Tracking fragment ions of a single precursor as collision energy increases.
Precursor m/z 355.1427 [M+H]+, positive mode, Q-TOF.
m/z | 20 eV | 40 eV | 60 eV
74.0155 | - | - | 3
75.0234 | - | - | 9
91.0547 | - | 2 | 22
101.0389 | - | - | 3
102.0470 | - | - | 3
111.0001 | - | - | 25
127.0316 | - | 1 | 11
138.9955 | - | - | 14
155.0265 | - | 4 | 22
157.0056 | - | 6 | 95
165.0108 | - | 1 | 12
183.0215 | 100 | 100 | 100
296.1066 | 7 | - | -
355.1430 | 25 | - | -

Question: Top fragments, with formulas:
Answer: 183.0215 C9H8ClO2+; 165.0108 C9H6ClO+; 157.0056 C7H6ClO2+; 155.0265 C8H8ClO+; 138.9955 C7H4ClO+; 127.0316 C7H8Cl+; 111.0001 C6H4Cl+; 91.0547 C7H7+
Question: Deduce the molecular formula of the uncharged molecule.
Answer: C17H23ClN2O4
Question: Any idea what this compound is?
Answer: 1-[(7-chloro-2,3-dihydro-1,4-benzodioxin-6-yl)methyl]-2-(methoxymethyl)-N-methylpyrrolidine-2-carboxamide
Question: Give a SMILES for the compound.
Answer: CNC(=O)C1(COC)CCCN1Cc1cc2c(cc1Cl)OCCO2
